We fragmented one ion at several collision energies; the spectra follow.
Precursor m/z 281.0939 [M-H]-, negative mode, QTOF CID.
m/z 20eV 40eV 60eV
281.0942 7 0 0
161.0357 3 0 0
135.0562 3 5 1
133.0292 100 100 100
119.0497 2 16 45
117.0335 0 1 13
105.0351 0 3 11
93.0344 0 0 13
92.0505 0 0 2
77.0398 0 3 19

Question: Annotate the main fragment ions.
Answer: 133.0292 C8H5O2-; 119.0497 C8H7O-; 117.0335 C8H5O-; 105.0351 C7H5O-; 93.0344 C6H5O-; 77.0398 C6H5-
Question: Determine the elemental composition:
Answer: C16H14N2O3
Question: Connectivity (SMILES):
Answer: NC(=O)c1cccc(NC(=O)C2COc3ccccc32)c1
